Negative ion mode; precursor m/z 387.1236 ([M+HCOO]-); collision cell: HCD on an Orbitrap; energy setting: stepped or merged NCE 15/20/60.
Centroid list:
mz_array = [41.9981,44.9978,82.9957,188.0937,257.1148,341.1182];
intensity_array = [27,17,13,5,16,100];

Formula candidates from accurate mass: C14H24ClFO6 (+2.5 ppm), C16H18N6OS (-2.6 ppm), C18H18F4O2 (+3.2 ppm), C10H23ClN6O3S (+3.8 ppm); 39 CHNOPSFCl formulas within 5 ppm. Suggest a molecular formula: C16H18N6OS. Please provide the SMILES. Cc1cc(C)n(-c2ccc(NCCNC(=O)c3cccs3)nn2)n1.
